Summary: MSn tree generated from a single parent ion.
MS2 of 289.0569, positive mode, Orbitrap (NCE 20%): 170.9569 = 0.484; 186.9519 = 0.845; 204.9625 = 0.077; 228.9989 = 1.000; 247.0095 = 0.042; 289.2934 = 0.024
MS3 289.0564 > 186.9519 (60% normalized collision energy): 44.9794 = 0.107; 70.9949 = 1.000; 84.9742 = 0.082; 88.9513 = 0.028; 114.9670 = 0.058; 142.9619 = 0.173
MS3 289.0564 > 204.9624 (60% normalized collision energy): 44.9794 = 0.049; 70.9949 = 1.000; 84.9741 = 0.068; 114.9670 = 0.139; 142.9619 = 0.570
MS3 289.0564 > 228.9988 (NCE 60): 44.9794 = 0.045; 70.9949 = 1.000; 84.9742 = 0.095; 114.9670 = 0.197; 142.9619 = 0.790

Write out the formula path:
C12H17O4S2+ -(C6H14O)-> C6H3O3S2+
C12H17O4S2+ -(C6H12)-> C6H5O4S2+
C12H17O4S2+ -(C3H8O)-> C9H9O3S2+
- Which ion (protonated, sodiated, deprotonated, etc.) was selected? [M+H]+
- Which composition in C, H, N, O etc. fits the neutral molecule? C12H16O4S2
- Any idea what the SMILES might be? CC(C)OC(=O)C(C(=O)OC(C)C)=C1SC=CS1
- Name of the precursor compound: malotilate
